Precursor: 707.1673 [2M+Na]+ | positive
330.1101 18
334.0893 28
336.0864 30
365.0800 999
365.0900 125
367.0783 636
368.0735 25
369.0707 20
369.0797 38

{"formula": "C16H20Cl2N2O2", "precursor_ion": "C32H40Cl4N4NaO4+", "instrument": "Bruker timsTOF Pro 2", "collision_energy": "40 eV", "ccs": "240.7"}
